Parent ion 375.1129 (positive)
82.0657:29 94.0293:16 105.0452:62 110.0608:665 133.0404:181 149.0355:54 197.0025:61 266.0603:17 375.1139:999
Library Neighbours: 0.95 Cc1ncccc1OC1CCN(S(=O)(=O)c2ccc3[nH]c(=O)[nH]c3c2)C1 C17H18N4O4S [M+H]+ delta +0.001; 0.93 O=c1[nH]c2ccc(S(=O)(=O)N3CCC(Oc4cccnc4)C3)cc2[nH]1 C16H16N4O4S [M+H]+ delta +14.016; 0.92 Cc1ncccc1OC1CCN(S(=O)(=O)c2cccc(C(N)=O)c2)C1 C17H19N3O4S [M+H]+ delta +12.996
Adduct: [M+H]+
Candidate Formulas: C12H22O13 (-1.1 ppm), C17H18N4O4S (+2.0 ppm), C22H18N2O2S (-8.8 ppm), C11H23N2O10P (-9.1 ppm), C15H23F4O2PS (-9.7 ppm); 137 CHNOPSFCl formulas within 10 ppm
Formula: C17H18N4O4S
Precursor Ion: C17H19N4O4S+
Smiles: Cc1ccc(OC2CCN(S(=O)(=O)c3ccc4[nH]c(=O)[nH]c4c3)C2)cn1
Instrument: Bruker timsTOF Pro 2
Collision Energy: 20/40/60 eV combined
Ccs: 188.9
